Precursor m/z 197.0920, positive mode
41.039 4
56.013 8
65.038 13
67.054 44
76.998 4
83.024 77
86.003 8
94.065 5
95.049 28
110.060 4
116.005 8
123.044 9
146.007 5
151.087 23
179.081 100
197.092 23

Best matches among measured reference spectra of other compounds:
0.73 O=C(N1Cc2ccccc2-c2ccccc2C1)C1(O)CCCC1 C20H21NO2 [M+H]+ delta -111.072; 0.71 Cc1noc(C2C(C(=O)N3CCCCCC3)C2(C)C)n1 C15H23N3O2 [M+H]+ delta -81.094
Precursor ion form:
[M+H]+
Which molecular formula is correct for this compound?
C9H12N2O3
Annotated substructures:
carboxylic acid
Elucidated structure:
C(=O)(O)C1C(c2nc(C)no2)C1(C)C
Instrument:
Orbitrap ID-X, MSn scans merged into one pseudo-MS2
Which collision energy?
stepped or merged NCE 15/20/40/60
